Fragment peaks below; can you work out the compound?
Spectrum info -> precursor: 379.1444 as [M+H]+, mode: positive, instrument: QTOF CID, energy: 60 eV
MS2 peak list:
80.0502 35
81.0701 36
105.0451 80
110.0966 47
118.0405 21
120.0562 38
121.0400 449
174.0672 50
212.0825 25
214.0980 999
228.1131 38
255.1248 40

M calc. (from [M+H]+): 379.1444 - 1.0073 = 378.1371 Da
formula_candidates=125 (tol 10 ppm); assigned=C17H22N4O4S; error=+2.5 ppm; rdbe=9
Formulas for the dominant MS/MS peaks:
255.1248 C14H15N4O+, loss of C3H8O3S
228.1131 C13H14N3O+, loss of C4H9NO3S
214.0980 C12H12N3O+, loss of C5H11NO3S
174.0672 C9H8N3O+, loss of C8H15NO3S
120.0562 C6H6N3+, loss of C11H17NO4S
110.0966 C7H12N+, loss of C10H11N3O4S
105.0451 C6H5N2+, loss of C11H18N2O4S
81.0701 C6H9+, loss of C11H14N4O4S
80.0502 C5H6N+, loss of C12H17N3O4S
Bond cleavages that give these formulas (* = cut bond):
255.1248 *N1CC2CCCC2(c2nc(-c3cccnc3)no2)C1
214.0980 *C1CCCC1(*)c1nc(-c2cccnc2)no1
174.0672 *c1noc(C23CCCC2CN(*)C3)n1
110.0966 *N1CC2CCCC2(*)C1
Formula C17H22N4O4S - structure COCCS(=O)(=O)N1CC2CCCC2(c2nc(-c3cccnc3)no2)C1.
